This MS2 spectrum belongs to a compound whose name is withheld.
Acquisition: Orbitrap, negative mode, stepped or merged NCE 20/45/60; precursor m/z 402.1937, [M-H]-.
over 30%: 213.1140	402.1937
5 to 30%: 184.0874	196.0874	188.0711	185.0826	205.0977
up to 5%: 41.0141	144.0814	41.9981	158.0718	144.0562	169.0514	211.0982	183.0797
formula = C23H25N5O2
smiles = Cc1cc(C)cc(C(=O)NCC(=O)N2CCCC2c2nc(-c3ccccc3)n[nH]2)c1
